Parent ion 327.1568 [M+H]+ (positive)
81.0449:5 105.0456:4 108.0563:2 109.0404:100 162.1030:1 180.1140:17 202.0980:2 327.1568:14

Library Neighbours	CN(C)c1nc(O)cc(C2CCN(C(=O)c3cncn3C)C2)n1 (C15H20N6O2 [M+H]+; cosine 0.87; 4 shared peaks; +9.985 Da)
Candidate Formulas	C16H18N6O2 (+1.2 ppm), C11H19ClN10 (+3.8 ppm), C14H28FO3PS (+4.4 ppm), C10H20F2N6O4 (-5.8 ppm); 47 CHNOPSFCl formulas within 10 ppm
Formula	C16H18N6O2
Fragments	180.1140 C9H14N3O+, 109.0404 C5H5N2O+, 105.0456 C6H5N2+, 81.0449 C4H5N2+
Smiles	C(=O)(NC(c1nc(-c2cccnc2)no1)C(C)C)c1cn(C)cn1
Instrument	Bruker timsTOF Pro 2
Collision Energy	stepped 20/40/60 eV
Ccs	181.8
